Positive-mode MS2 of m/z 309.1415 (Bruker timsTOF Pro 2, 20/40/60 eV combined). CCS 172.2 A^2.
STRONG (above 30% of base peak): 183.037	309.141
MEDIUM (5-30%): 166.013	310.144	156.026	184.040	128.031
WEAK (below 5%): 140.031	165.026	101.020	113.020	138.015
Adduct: [M+H]+. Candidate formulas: C16H18F2N2O2 (+1.9 ppm), C13H22ClF5 (+3.9 ppm), C11H19ClF2N6 (+4.7 ppm), C9H21N6O4P (-6.4 ppm); 33 CHNOPSFCl formulas within 10 ppm. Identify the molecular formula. C16H18F2N2O2. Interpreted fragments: 183.037 C8H5F2N2O+; 165.026 C8H3F2N2+. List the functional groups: alcohol, benzene ring, pyrimidine, aryl fluoride. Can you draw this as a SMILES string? O=c1c2cc(F)c(F)cc2ncn1CC(O)CC1CCCC1.
